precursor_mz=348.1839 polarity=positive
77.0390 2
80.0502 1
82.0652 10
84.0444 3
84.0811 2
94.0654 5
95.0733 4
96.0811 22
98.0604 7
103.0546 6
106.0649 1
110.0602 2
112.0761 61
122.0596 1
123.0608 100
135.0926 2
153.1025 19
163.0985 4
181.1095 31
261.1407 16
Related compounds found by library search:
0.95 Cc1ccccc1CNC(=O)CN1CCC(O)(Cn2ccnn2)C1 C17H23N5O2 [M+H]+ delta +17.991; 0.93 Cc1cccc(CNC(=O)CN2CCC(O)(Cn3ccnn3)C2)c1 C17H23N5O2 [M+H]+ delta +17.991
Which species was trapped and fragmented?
[M+H]+
Which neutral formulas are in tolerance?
C9H24ClF2N9O (+1.7 ppm), C17H22FN5O2 (+2.5 ppm), C18H31Cl2NO (-4.7 ppm), C12H28F2N3O4P (-5.5 ppm); 39 CHNOPSFCl formulas within 10 ppm
Composition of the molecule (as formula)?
C17H22FN5O2
Annotate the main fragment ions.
123.0608 C8H8F+, 112.0761 C6H10NO+, 96.0811 C6H10N+
Suggested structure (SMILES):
Cc1ccc(CNC(=O)CN2CCC(O)(Cn3ccnn3)C2)cc1F
Molecule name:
N-[(3-fluoro-4-methylphenyl)methyl]-2-{3-hydroxy-3-[(1H-1,2,3-triazol-1-yl)methyl]pyrrolidin-1-yl}acetamide
Instrument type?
Bruker timsTOF Pro 2
Collision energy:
40 eV
Collision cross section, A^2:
188.7
